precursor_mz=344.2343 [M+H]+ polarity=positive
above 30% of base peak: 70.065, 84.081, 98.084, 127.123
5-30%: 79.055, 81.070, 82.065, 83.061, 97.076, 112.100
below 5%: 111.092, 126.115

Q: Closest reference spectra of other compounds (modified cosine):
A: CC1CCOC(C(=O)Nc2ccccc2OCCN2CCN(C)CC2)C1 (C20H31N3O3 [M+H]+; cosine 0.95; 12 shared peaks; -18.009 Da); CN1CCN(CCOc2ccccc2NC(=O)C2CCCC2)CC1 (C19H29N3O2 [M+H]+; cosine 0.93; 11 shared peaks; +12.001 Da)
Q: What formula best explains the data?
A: C20H29N3O2
Q: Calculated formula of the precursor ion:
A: C20H30N3O2+
Q: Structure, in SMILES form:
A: CN1CCN(CCOc2ccccc2NC(=O)C2CC=CCC2)CC1
Q: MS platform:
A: Bruker timsTOF Pro 2
Q: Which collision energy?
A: 60 eV
Q: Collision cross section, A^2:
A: 181.5
